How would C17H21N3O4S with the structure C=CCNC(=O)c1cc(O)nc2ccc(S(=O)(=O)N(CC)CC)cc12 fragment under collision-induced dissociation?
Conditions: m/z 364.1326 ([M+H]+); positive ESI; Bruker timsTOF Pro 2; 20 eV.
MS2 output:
72.082	4	C4H10N+
198.056	2
199.088	2	C12H11N2O+
209.072	2	C13H9N2O+
227.082	37	C13H11N2O2+
233.986	4	C10H4NO4S+
243.078	3
291.044	91	C13H11N2O4S+
309.054	5
364.133	100	C17H22N3O4S+
